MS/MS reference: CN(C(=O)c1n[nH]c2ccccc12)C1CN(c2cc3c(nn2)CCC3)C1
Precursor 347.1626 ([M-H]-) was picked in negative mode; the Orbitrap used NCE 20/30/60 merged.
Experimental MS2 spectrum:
intense [>30%]	117.045, 174.066
moderate [5-30%]	134.072, 212.082, 347.161
faint [<5%]	104.050, 197.058, 200.082
